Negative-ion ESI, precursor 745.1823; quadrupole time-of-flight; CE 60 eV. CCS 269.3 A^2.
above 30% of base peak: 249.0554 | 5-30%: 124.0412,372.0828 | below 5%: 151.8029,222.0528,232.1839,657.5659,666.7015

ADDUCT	[2M-H]-
FRAGMENTS	249.0554 C16H9O3-, 124.0412 C6H6NO2-
FORMULA	C22H15NO5
SMILES	O=C1c2oc3ccccc3c(=O)c2C(c2ccc(O)cc2)N1Cc1ccco1
